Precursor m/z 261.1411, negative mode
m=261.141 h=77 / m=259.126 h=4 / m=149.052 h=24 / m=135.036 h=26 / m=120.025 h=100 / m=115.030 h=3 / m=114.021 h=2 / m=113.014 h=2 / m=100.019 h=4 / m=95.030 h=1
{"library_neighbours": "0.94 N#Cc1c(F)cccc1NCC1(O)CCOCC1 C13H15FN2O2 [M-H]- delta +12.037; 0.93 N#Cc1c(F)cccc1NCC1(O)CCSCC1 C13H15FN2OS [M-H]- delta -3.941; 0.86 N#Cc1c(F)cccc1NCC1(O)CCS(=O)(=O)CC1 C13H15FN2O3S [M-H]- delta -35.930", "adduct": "[M-H]-", "formula": "C15H19FN2O", "fragments": "149.052 C8H6FN2-; 135.036 C7H4FN2-; 120.025 C7H3FN-; 100.019 C7H2N-", "smiles": "N#Cc1c(F)cccc1NCC(O)C1CCCCC1", "instrument": "Bruker timsTOF Pro 2", "collision_energy": "stepped 20/40/60 eV", "ccs": "164.4"}
